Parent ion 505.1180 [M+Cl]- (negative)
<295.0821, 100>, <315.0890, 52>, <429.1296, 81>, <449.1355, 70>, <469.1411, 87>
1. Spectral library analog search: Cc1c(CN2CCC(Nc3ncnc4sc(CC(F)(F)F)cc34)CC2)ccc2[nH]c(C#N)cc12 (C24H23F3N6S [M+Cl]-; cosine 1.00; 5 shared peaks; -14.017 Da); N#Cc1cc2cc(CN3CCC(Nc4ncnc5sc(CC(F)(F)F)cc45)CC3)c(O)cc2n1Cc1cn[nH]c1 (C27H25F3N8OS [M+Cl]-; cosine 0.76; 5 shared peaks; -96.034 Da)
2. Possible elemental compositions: C16H33ClF2N2O5S2 (-0.3 ppm), C14H28Cl2N10O2S (-1.8 ppm), C23H21F3N6S (-3.1 ppm); 175 CHNOPSFCl formulas within 5 ppm
3. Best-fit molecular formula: C23H21F3N6S
4. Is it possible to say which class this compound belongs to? Organoheterocyclic compounds > Thienopyrimidines
5. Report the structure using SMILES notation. N#Cc1cc2cc(CN3CCC(Nc4ncnc5sc(CC(F)(F)F)cc45)CC3)ccc2[nH]1
6. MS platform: Orbitrap ID-X
7. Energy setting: stepped or merged NCE 15/20/60
